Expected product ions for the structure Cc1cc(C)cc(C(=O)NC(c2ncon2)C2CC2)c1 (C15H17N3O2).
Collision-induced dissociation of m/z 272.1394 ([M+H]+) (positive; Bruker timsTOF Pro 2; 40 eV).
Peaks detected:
| m/z | rel. int. |
|---|---|
| 105.071 | 100 |
| 133.066 | 70 |
| 79.054 | 15 |
| 103.055 | 10 |
| 77.039 | 10 |
| 78.034 | 5 |
| 107.086 | 4 |
